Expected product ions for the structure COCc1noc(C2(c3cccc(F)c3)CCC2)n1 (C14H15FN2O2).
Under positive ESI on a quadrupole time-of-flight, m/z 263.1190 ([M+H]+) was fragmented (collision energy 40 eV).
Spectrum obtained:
101.0388[10]
109.0451[100]
121.0451[36]
127.0554[4]
129.0706[10]
134.0533[19]
147.0614[8]
149.0769[35]
CCS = 155.1
